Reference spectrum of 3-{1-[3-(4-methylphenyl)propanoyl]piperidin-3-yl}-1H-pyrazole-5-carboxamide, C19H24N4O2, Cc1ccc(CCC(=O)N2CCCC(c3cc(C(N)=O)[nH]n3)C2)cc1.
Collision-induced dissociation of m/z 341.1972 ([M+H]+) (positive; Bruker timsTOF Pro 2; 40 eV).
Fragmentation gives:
105.070 19 C8H9+
119.086 8 C9H11+
145.066 2 C10H9O+
176.082 2 C9H10N3O+
178.098 100 C9H12N3O+
195.125 8 C9H15N4O+
324.171 6 C19H22N3O2+
